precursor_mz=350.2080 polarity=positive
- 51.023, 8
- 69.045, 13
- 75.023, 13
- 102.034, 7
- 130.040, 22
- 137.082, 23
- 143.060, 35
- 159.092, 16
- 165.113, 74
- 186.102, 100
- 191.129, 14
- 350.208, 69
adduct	[M+H]+
formula	C19H23N7
fragments	186.102 C11H12N3+; 165.113 C8H13N4+; 143.060 C9H7N2+
smiles	CCNc1ccnc(N2CCN(c3nc4ccccc4nc3C)CC2)n1
instrument	Orbitrap ID-X, MSn scans merged into one pseudo-MS2
collision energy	merged NCE 20/40/45/60
